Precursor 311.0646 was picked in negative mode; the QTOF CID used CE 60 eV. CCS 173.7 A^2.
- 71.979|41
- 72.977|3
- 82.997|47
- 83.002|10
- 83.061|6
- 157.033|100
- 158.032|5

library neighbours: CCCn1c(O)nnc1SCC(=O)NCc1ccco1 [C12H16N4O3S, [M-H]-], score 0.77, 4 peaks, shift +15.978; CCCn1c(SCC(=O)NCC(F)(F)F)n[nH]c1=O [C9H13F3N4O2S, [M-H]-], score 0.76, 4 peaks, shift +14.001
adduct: [M-H]-
neutral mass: 312.0715
formula: C12H16N4O2S2
fragments: 82.997 C4H3S-; 72.977 C2HOS-
groups: amide; thioether; thiophene
smiles: CCCn1c(O)nnc1SCC(=O)NCc1cccs1
